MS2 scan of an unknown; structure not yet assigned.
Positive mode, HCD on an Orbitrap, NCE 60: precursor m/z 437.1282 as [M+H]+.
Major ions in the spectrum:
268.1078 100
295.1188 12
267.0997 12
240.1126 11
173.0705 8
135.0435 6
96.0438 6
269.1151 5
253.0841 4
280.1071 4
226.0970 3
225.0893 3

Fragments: 295.1188 C16H15N4O2+; 280.1071 C16H14N3O2+; 268.1078 C15H14N3O2+; 240.1126 C14H14N3O+; 226.0970 C13H12N3O+
Formula: C22H20N4O4S
Rdbe: 15
Smiles: COc1ccc(-c2cc3nc4c(c(=O)n3[nH]2)CN(S(=O)(=O)c2ccccc2)CC4)cc1
